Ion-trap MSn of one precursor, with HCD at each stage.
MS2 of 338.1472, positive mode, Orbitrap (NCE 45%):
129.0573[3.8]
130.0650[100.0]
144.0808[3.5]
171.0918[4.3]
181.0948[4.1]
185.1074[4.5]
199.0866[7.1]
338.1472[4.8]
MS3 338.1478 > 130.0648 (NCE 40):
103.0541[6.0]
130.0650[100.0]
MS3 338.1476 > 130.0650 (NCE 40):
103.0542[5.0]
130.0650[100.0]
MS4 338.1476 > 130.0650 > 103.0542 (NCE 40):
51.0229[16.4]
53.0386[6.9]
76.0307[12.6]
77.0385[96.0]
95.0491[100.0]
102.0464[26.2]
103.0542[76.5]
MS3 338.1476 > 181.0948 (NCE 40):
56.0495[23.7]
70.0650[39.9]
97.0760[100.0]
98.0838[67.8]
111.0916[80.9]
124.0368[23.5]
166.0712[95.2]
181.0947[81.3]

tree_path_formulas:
C17H19F3N3O+ -(C8H11F3N2O)-> C9H8N+ -(CHN)-> C8H7+
C17H19F3N3O+ -(C10H7NO)-> C7H12F3N2+
Which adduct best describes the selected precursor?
[M+H]+
Which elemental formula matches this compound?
C17H18F3N3O
Connectivity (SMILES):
C1(C)CN(C(=O)c2ccnc3ccccc23)CCN1CC(F)(F)F
